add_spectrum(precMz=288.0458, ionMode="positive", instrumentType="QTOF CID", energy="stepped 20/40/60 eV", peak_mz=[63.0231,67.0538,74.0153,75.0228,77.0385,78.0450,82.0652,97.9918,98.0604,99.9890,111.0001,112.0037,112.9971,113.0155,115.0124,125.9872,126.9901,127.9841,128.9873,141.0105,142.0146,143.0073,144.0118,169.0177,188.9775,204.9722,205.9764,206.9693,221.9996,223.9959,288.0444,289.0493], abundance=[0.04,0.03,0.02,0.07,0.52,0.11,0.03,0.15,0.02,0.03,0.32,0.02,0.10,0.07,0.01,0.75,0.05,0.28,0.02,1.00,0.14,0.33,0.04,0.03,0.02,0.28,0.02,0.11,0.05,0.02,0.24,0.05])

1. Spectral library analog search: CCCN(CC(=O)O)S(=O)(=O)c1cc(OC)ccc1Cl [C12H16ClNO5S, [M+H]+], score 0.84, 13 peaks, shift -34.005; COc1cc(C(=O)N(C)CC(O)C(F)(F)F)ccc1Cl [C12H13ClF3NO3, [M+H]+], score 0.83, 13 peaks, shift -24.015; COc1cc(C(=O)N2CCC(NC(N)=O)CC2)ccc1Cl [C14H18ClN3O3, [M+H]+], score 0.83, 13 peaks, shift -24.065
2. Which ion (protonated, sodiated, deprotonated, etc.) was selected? [M+H-CH3OH]+
3. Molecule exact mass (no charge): 319.0645
4. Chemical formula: C13H18ClNO4S
5. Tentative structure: COCC1CCC1NS(=O)(=O)c1cc(OC)ccc1Cl
6. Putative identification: 2-chloro-5-methoxy-N-[(1R,2S)-2-(methoxymethyl)cyclobutyl]benzene-1-sulfonamide
